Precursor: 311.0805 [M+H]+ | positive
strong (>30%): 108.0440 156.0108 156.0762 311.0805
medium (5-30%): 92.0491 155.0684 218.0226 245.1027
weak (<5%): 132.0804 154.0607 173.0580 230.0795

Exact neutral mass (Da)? 310.0736. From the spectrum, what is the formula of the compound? C12H14N4O4S. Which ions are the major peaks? 156.0762 C6H10N3O2+; 156.0108 C6H6NO2S+; 92.0491 C6H6N+. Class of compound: Benzenoids > Benzene and substituted derivatives > Benzenesulfonamides. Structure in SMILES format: Nc1ccc(S(=O)(=O)Nc2cc(OC)nc(OC)n2)cc1. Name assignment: sulfadimethoxine. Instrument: Orbitrap ID-X. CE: 30% (normalized).
